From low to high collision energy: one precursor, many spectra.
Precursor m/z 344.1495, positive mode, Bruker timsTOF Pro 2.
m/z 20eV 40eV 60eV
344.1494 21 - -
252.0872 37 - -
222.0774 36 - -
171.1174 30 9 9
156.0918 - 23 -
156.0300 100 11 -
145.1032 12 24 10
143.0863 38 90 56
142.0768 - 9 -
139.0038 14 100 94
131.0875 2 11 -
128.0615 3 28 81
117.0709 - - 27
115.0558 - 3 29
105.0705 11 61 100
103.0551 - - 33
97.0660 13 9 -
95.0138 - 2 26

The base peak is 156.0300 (C6H6NO4+) when the collision energy is low and 105.0705 (C8H9+) when it is high.
adduct: [M+H]+
fragments: 252.0872 C12H14NO5+; 222.0774 C11H12NO4+; 171.1174 C13H15+; 156.0300 C6H6NO4+; 145.1032 C11H13+; 143.0863 C11H11+; 139.0038 C6H3O4+; 131.0875 C10H11+
formula: C19H21NO5
smiles: Cc1ccccc1C1(CNC(=O)c2ccc(C(=O)O)o2)CCOCC1
name: 5-({[4-(2-methylphenyl)oxan-4-yl]methyl}carbamoyl)furan-2-carboxylic acid
